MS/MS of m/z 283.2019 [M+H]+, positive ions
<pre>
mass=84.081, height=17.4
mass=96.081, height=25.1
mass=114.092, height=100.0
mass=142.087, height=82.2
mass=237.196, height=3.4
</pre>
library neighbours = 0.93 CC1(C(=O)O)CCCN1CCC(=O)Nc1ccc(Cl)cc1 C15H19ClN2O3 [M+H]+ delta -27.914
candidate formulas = C15H26N2O3 (+1.0 ppm), C8H26N8OS (-1.4 ppm), C10H27ClN6O (+4.0 ppm), C8H23FN8O2 (+6.5 ppm), C15H26F4 (-8.6 ppm); 11 CHNOPSFCl formulas within 10 ppm
formula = C15H26N2O3
fragments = 237.196 C14H25N2O+, 142.087 C7H12NO2+, 114.092 C6H12NO+, 96.081 C6H10N+, 84.081 C5H10N+
smiles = C(=O)(CN1CCCCC1C(=O)O)N(C)C1CCCCC1
instrument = Bruker timsTOF Pro 2
collision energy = 40 eV
ccs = 170.9
